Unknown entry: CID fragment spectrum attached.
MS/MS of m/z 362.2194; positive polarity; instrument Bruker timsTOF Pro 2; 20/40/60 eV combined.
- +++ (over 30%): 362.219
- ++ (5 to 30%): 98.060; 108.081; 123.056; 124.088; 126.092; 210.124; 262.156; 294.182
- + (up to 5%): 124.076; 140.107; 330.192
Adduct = [M+H]+
Formula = C18H27N5O3
Smiles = C(Cn1cccn1)N1CCC(OC)(c2nc(C3CCOCC3)no2)CC1
